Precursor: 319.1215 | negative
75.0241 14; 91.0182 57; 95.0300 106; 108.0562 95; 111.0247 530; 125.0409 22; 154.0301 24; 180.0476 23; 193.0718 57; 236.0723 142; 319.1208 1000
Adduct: [M-H]-
Formula: C15H17FN4O3
Smiles: COc1cccc(F)c1C(=O)NCC1CCC(c2ncn[nH]2)O1
Name: 2-fluoro-6-methoxy-N-{[(2R,5S)-5-(1H-1,2,4-triazol-5-yl)oxolan-2-yl]methyl}benzamide
Instrument: Bruker timsTOF Pro 2
Collision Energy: 20/40/60 eV combined
Ccs: 177.8
